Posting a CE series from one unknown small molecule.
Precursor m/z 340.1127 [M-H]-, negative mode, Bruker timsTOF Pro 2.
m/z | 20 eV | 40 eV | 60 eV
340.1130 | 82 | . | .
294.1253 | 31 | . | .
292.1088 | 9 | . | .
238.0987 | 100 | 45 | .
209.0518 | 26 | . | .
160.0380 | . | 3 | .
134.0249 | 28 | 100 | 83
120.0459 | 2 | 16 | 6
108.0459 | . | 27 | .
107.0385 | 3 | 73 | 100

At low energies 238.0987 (C14H12N3O-) dominates the spectrum; 107.0385 (C6H5NO-) does so at high energies.
Can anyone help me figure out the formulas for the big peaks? 294.1253 C17H16N3O2-; 238.0987 C14H12N3O-; 209.0518 C10H11NO2S-; 134.0249 C7H4NO2-; 120.0459 C7H6NO-; 108.0459 C6H6NO-; 107.0385 C6H5NO-
Give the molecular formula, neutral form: C18H19N3O2S
Canonical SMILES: CSC(C)C(=O)Nc1cccc(OCc2cn3ccccc3n2)c1
Identify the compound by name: N-[3-({imidazo[1,2-a]pyridin-2-yl}methoxy)phenyl]-2-(methylsulfanyl)propanamide
